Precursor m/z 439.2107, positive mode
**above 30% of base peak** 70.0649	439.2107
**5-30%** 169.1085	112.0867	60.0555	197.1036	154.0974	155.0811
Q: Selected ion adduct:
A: [M+Na]+
Q: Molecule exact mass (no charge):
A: 416.2199
Q: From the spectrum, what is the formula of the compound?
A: C24H32O6
Q: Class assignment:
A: Hydrolyzable tannins
Q: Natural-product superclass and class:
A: Shikimates and Phenylpropanoids > Lignans > Dibenzocyclooctadienes lignans
Q: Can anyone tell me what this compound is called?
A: schisandrin A
Q: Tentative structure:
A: COc1cc2c(c(OC)c1OC)-c1c(cc(OC)c(OC)c1OC)CC(C)C(C)C2
Q: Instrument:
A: Orbitrap ID-X
Q: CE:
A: merged NCE 20/45/60
